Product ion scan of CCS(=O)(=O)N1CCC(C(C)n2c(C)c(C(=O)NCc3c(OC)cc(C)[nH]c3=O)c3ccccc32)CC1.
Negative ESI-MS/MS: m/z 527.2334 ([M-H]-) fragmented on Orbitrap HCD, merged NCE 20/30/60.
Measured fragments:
LOW, up to 5%: 284.177 [C17H22N3O-]
MID, 5 to 30%: 93.001 [C2H5O2S-]	130.066 [C9H8N-]	138.056 [C7H8NO2-]	150.056 [C8H8NO2-]
HIGH, over 30%: 173.072 [C10H9N2O-]	376.169 [C19H26N3O3S-]	527.232 [C27H35N4O5S-]
